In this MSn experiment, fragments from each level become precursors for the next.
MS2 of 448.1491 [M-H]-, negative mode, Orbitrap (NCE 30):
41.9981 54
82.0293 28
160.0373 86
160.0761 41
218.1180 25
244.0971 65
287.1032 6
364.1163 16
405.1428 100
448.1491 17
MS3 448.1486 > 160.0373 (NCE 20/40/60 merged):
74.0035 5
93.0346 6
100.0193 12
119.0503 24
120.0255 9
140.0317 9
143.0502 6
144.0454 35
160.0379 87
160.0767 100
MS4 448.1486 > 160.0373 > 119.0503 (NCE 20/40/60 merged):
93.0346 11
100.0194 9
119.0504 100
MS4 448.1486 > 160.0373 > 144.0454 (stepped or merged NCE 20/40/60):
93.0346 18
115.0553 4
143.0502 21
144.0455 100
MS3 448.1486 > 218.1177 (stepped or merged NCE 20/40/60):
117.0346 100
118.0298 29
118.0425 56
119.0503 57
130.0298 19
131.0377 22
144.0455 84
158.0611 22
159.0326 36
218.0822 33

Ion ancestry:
C22H21F3N3O4- -(C15H16N2O4)-> C7H5F3N-
C22H21F3N3O4- -(C9H5F3N2O2)-> C13H16NO2-
Q: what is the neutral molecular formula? C22H22F3N3O4. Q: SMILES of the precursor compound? c1cccc(NC(=O)C2=C(C)NC(=O)NC2c2ccc(OCCOC)cc2)c1C(F)(F)F.
